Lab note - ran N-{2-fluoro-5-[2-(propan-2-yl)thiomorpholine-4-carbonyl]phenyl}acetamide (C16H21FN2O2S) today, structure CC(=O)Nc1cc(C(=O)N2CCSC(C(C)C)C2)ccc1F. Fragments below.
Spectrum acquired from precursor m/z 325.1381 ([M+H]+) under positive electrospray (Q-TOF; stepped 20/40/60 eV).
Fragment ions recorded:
{"mz_array": [83.0294,90.0340,110.0405,138.0356,152.0514,180.0464,325.1385],
 "intensity_array": [5,8,39,16,6,100,11],
 "label": ["","C6H4N+","C6H5FN+","C7H5FNO+","C8H7FNO+","C9H7FNO2+","C16H22FN2O2S+"]}
Ion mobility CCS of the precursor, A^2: 175.4
